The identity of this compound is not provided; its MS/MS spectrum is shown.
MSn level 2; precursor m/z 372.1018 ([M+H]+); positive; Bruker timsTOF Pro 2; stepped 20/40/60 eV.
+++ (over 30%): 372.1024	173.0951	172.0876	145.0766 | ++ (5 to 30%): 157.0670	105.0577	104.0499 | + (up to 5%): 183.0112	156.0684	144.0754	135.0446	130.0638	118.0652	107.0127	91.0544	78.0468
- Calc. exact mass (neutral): 371.0940
- What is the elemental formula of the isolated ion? C18H18N3O4S+
- What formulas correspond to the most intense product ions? 172.0876 C10H10N3+; 145.0766 C9H9N2+; 135.0446 C8H7O2+; 107.0127 C6H3O2+; 105.0577 C7H7N+; 104.0499 C7H6N+
- Fragment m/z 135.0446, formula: C8H7O2+
- What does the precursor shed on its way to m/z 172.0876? C8H8O4S
- Composition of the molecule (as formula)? C18H17N3O4S
- How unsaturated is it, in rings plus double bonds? 12
- Which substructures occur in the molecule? aniline nitrogen; sulfonamide; benzene ring; pyrazole
- Resolved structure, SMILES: Cc1ccc(-n2cccn2)cc1NS(=O)(=O)c1ccc2c(c1)OCCO2
